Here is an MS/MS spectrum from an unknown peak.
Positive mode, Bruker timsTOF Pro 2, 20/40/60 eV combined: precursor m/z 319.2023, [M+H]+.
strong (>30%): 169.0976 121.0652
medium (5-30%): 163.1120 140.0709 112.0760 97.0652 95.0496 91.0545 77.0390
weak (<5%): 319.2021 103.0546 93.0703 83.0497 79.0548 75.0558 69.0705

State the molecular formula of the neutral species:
C18H26N2O3
Please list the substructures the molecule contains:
urea; benzene ring
Give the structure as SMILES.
CCCOc1ccc(CNC(=O)N2CCC23CCOC3)c(C)c1
